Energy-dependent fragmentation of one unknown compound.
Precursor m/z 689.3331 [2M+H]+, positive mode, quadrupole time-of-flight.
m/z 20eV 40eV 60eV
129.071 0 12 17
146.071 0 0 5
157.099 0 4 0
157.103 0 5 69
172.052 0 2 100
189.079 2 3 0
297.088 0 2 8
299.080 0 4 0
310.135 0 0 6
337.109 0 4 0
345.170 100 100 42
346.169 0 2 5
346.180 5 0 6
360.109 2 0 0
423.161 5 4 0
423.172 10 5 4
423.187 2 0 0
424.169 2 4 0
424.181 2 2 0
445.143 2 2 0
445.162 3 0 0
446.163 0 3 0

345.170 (C21H21N4O+) is most intense at low collision energy but is overtaken by 172.052 (C9H6N3O+) at high collision energy.
{"fragments": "345.170 C21H21N4O+, 172.052 C9H6N3O+, 157.103 C12H13+, 129.071 C10H9+", "formula": "C21H20N4O", "smiles": "O=C(NCC1CC12CCc1ccccc12)c1cccc(-n2cncn2)c1"}
